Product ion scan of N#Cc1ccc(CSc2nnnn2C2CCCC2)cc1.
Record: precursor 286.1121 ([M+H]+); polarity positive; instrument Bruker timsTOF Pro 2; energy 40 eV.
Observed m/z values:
# over 30%
116.050
# 5 to 30%
148.022; 89.039
# up to 5%
104.050
